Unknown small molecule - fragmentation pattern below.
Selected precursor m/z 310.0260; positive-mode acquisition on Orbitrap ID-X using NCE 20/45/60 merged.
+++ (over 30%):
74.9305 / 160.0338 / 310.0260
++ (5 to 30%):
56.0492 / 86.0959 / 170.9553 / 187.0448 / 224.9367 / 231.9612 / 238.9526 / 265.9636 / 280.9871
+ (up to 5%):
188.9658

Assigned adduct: [M+H-H2O]+. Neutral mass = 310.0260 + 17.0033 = 327.0293 Da.
Allowing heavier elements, C14H18BrNOS fits at +0.1 ppm (RDBE 6).
How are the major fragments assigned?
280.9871 C12H12BrNS+, loss of C2H5
265.9636 C11H9BrNS+, loss of C3H8
238.9526 C10H8BrS+, loss of C4H9N
224.9367 C9H6BrS+, loss of C5H11N
160.0338 C10H8S+, loss of C4H9BrN
86.0959 C5H12N+, loss of C9H5BrS
56.0492 C3H6N+, loss of C11H11BrS
Note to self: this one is CCN(CC)CC(O)c1cc2cc(Br)ccc2s1, C14H18BrNOS.
